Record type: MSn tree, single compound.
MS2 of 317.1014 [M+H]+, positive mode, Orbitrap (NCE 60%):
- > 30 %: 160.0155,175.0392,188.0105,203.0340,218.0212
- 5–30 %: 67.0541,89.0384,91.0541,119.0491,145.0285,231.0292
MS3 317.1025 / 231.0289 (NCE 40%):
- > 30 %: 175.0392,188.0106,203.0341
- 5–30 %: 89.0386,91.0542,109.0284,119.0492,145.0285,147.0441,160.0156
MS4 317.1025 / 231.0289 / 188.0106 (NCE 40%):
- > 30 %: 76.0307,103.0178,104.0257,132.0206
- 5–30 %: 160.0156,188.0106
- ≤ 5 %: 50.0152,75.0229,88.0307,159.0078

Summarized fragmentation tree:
C17H17O6+, minus C5H10O gives C12H7O5+, minus C2H3O gives C10H4O4+
FORMULA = C17H16O6
NP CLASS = Shikimates and Phenylpropanoids; Coumarins
NAME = Apaensin
SMILES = C=C(C)C(O)COc1c2ccoc2c(OC)c2oc(=O)ccc12
REPORTED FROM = Angelica dahurica
